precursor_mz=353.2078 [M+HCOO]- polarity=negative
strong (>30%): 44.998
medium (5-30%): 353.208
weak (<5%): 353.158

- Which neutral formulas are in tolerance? C17H28N2O3 (-1.3 ppm), C11H29N6O2P (+2.1 ppm), C10H28N8OS (-3.5 ppm), C10H25FN8O2 (+3.7 ppm); 8 CHNOPSFCl formulas within 5 ppm
- Identify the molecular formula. C17H28N2O3
- Which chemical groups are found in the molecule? urea
- Connectivity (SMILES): C1C(NC(=O)NC2CC3(CCOCC3)C2)CC12CCOCC2
- Instrument: Orbitrap ID-X
- CE: NCE 15
